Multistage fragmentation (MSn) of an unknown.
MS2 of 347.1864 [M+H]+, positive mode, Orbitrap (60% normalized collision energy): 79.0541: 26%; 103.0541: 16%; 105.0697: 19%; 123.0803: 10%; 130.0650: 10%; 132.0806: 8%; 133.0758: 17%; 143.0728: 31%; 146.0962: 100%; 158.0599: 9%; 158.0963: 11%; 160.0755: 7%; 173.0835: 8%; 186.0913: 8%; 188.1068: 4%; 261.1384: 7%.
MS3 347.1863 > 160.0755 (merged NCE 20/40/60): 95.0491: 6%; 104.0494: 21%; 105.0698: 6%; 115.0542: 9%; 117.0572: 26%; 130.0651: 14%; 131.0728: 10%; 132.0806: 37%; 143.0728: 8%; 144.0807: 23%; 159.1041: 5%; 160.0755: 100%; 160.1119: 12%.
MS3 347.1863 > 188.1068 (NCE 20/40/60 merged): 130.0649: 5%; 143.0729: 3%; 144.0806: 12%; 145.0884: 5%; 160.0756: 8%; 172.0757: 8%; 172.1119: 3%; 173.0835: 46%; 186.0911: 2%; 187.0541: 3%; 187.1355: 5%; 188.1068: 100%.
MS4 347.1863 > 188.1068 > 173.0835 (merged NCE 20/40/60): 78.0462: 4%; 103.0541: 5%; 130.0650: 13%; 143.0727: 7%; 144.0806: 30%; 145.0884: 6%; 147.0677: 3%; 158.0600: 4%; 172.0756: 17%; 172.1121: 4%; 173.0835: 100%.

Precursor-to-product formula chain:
C21H23N4O+ -(C11H13N3)-> C10H10NO+
{"formula": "C21H22N4O", "smiles": "CCc1ccc(-n2nnc(C(=O)N3CCCc4ccccc43)c2C)cc1"}
